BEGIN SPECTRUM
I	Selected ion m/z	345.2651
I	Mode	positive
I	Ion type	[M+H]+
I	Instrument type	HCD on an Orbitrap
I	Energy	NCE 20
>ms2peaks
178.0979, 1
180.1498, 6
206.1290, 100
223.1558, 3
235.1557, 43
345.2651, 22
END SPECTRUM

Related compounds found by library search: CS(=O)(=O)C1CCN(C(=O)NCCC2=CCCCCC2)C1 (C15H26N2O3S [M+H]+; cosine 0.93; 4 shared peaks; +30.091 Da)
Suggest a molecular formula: C20H32N4O
Which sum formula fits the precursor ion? C20H33N4O+
Label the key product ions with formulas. 235.1557 C12H19N4O+; 206.1290 C11H16N3O+; 180.1498 C10H18N3+
Functional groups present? urea, piperidine, pyrazole
Canonical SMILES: CCn1cc(C2CCN(C(=O)NCCC3=CCCCCC3)CC2)cn1
